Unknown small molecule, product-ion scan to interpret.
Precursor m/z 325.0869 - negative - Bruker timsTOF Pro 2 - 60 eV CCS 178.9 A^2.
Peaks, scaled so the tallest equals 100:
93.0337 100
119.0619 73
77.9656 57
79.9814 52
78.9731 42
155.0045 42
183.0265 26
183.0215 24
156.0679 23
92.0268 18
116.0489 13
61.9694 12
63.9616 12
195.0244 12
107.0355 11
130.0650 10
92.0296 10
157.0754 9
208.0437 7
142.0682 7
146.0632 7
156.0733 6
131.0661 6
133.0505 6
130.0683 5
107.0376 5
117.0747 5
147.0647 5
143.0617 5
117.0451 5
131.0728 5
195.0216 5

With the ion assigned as [M-H]-, the free molecule has mass 325.0869 + 1.0073 = 326.0942.
Formula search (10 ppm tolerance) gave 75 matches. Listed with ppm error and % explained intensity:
C13H16FN4O3P -0.7 ppm, 78%
C14H18N2O5S +1.6 ppm, 92%
C11H19FN2O6S -1.9 ppm, 89%
C12H20F2N2O2S2 +2.3 ppm, 78%
C9H19ClN6O3S +4.3 ppm, 92%
Tied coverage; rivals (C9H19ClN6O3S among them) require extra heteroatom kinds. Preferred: C14H18N2O5S, +1.6 ppm, RDBE 7.
Proposed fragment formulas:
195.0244 C8H7N2O2S-, loss of C6H10O3
155.0045 C6H5NO2S-, loss of C8H12NO3
93.0337 C6H5O-, loss of C8H12N2O4S
92.0268 C6H4O-, loss of C8H13N2O4S
79.9814 H2NO2S-, loss of C14H15NO3
78.9731 HNO2S-, loss of C14H16NO3
77.9656 NO2S-, loss of C14H17NO3
63.9616 O2S-, loss of C14H17N2O3
61.9694 NOS-, loss of C14H17NO4
Answer: 2-(2-cyclopropylmorpholin-4-yl)-5-sulfamoylbenzoic acid; C14H18N2O5S; NS(=O)(=O)c1ccc(N2CCOC(C3CC3)C2)c(C(=O)O)c1
